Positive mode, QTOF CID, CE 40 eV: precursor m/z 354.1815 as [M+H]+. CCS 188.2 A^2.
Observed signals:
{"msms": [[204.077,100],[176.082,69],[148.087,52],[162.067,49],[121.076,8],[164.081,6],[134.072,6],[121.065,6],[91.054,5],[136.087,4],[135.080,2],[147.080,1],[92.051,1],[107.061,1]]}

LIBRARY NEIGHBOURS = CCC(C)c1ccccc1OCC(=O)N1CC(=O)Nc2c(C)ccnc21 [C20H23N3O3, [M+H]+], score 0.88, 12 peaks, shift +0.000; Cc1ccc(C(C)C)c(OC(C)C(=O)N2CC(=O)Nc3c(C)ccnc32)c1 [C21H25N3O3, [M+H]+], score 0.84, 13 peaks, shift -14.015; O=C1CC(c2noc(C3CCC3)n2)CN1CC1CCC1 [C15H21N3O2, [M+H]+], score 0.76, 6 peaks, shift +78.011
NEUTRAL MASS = 353.1739
CANDIDATE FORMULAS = C20H23N3O3 (+0.8 ppm), C15H29FNO5P (-7.1 ppm), C16H27N5S2 (+9.7 ppm); 46 CHNOPSFCl formulas within 10 ppm
FORMULA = C20H23N3O3
PRECURSOR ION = C20H24N3O3+
SMILES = Cc1ccnc2c1NC(=O)CN2C(=O)COc1ccccc1C(C)(C)C
